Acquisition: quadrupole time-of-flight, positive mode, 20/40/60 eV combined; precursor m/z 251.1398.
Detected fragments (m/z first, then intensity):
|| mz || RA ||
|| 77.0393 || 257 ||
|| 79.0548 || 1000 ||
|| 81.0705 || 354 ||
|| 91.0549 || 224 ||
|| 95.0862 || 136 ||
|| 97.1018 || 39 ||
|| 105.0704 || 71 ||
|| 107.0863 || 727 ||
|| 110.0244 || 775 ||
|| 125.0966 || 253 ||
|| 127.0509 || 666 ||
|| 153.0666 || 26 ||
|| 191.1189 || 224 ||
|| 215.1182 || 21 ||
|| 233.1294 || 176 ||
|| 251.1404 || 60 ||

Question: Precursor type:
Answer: [M+H]+
Question: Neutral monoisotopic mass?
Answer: 250.1317
Question: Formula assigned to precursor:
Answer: C13H19N2O3+
Question: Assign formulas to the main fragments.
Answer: 127.0509 C5H7N2O2+; 125.0966 C8H13O+; 110.0244 C5H4NO2+; 107.0863 C8H11+; 91.0549 C7H7+; 81.0705 C6H9+; 79.0548 C6H7+; 77.0393 C6H5+
Question: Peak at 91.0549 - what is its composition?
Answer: C7H7+
Question: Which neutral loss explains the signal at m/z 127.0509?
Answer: C8H12O
Question: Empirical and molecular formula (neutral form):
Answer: C13H18N2O3
Question: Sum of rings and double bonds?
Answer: 6
Question: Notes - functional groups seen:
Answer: amide
Question: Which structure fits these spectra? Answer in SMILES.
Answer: C1CCC2(C1)OCCC2NC(=O)c1cc(C)on1
Question: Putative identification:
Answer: 5-methyl-N-{1-oxaspiro[4.4]nonan-4-yl}-1,2-oxazole-3-carboxamide
